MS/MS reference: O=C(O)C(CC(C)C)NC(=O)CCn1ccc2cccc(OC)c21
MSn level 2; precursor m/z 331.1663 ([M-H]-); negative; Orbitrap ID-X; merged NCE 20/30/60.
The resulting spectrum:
82.0654	2	C5H8N-
130.0863	14	C6H12NO2-
131.0365	100	C8H5NO-
140.1070	15	C8H14NO-
146.0600	82	C9H8NO-
184.0964	88	C9H14NO3-
331.1641	11	C18H23N2O4-
